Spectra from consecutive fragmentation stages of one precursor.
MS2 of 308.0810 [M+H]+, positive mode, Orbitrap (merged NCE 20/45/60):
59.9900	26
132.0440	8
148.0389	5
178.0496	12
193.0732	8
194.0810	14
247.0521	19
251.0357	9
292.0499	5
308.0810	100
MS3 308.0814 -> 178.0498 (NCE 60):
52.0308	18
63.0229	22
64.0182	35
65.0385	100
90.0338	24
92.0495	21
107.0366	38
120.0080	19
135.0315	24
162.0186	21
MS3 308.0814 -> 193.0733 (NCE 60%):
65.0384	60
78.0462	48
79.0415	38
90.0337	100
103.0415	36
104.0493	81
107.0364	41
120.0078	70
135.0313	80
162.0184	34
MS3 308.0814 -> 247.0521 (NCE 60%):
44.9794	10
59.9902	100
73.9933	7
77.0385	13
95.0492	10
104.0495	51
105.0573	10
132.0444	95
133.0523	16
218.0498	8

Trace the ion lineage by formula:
C12H14N5O3S+ -(C2H5O2)-> C10H9N5OS+
Question: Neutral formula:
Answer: C12H13N5O3S
Question: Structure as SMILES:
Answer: COc1cc(-c2nnc3sc(N)nn23)cc(OC)c1OC
